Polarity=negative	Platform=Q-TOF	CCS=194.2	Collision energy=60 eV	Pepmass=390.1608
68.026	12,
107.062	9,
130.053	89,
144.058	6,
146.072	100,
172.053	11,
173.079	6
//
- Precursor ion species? [M+HCOO]-
- Formulas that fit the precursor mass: C17H23N5OS (+0.8 ppm), C12H18F3N9 (-3.3 ppm), C11H23ClF3N7 (-8.6 ppm), C14H27N5OS2 (-9.0 ppm); 46 CHNOPSFCl formulas within 10 ppm
- State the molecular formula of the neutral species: C17H23N5OS
- What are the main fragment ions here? 146.072 C8H8N3-; 130.053 C8H6N2-; 68.026 C2H2N3-
- Which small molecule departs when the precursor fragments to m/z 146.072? C10H16N2O3S
- SMILES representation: CCSC1CCC(NC(=O)NCc2cccc(-n3cncn3)c2)C1
